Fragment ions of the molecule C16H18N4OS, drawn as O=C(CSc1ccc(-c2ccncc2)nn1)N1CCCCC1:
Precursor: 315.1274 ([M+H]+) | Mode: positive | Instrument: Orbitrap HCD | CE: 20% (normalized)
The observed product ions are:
86.096 3 C5H12N+
202.043 12 C10H8N3S+
230.038 24 C11H8N3OS+
315.127 100 C16H19N4OS+
